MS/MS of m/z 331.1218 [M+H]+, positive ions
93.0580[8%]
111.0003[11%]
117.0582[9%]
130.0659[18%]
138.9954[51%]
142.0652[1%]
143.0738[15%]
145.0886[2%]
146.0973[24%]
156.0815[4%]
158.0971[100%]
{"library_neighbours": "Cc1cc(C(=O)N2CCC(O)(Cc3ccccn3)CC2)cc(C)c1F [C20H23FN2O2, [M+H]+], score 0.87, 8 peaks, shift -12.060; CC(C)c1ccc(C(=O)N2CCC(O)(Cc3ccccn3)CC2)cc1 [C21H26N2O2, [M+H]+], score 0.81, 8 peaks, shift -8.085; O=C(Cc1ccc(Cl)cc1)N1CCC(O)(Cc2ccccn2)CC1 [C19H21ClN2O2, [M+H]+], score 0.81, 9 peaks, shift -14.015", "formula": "C18H19ClN2O2", "groups": "amide; alcohol; benzene ring; pyridine; piperidine; aryl chloride", "smiles": "O=C(c1cccc(Cl)c1)N1CCC(O)(Cc2ccccn2)CC1", "instrument": "Bruker timsTOF Pro 2", "collision_energy": "40 eV", "ccs": "176.2"}
